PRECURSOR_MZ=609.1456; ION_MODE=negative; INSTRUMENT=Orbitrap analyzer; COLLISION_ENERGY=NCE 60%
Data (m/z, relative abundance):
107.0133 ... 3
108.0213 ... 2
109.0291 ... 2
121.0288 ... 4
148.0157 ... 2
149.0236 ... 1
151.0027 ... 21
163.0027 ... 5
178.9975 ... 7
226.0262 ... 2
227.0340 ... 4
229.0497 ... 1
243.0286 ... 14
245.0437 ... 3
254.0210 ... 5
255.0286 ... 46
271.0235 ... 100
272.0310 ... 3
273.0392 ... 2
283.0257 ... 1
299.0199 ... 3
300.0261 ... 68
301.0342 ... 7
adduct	[M-H]-
formula	C27H30O16
smiles	CC1OC(OCC2OC(Oc3c(-c4ccc(O)c(O)c4)oc4cc(O)cc(O)c4c3=O)C(O)C(O)C2O)C(O)C(O)C1O
name	RUTIN
